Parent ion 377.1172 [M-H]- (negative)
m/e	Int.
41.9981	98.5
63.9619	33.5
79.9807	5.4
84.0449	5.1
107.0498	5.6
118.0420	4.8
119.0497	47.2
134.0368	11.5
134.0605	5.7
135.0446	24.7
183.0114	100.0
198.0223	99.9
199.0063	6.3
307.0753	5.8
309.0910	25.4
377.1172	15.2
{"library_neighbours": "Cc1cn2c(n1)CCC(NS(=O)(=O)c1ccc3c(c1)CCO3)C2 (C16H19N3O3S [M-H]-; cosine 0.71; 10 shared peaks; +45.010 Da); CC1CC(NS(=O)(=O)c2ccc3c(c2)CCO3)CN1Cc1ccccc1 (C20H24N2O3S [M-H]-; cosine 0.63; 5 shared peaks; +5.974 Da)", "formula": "C18H22N2O5S", "fragments": "198.0223 C8H8NO3S-; 183.0114 C8H7O3S-; 119.0497 C8H7O-; 63.9619 O2S-; 41.9981 CNO-", "groups": "amide, sulfonamide, benzene ring, piperidine", "smiles": "c1c(S(=O)(=O)NC(=O)C2CCN(C(=O)C3CC3)CC2)ccc2c1CCO2", "instrument": "Orbitrap ID-X", "collision_energy": "NCE 60%"}
